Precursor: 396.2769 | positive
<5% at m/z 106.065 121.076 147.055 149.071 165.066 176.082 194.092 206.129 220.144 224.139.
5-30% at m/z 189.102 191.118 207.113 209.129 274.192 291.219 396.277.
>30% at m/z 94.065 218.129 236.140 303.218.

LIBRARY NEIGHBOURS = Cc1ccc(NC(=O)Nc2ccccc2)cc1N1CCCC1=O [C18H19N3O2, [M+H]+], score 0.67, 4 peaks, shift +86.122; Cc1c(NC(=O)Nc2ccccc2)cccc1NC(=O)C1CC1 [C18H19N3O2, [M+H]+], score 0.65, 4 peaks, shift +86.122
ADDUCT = [M+H]+
NEUTRAL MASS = 395.2685
FORMULA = C23H33N5O
FRAGMENTS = 303.218 C17H27N4O+; 291.219 C16H27N4O+; 274.192 C16H24N3O+; 218.129 C12H16N3O+; 191.118 C11H15N2O+; 189.102 C11H13N2O+; 147.055 C8H7N2O+; 94.065 C6H8N+
SMILES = CCCn1nc(C(=O)N2CCCCC2)c2c1CCC(NCCc1ccncc1)C2
INSTRUMENT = Orbitrap ID-X
COLLISION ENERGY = NCE 20/30/60 merged
